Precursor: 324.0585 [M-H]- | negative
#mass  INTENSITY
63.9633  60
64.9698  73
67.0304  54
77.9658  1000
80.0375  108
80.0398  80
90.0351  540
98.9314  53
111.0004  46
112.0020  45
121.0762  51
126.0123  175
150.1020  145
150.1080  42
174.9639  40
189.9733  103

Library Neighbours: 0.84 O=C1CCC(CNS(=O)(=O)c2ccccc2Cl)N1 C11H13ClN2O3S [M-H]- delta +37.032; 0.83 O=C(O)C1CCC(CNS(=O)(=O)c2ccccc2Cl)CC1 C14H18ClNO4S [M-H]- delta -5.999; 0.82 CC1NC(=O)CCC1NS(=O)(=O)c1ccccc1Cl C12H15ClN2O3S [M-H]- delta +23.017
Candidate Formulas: C9H13F2N5O4S (+0.4 ppm), C14H16ClN3O2S (+1.8 ppm), C9H16FN5O3S2 (-6.4 ppm), C7H16ClF3N5O2P (-7.5 ppm); 80 CHNOPSFCl formulas within 10 ppm
Formula: C14H16ClN3O2S
Smiles: O=S(=O)(c1ccccc1Cl)N1CCCC(c2ncc[nH]2)C1
Instrument: Bruker timsTOF Pro 2
Collision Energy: 60 eV
Ccs: 166.9
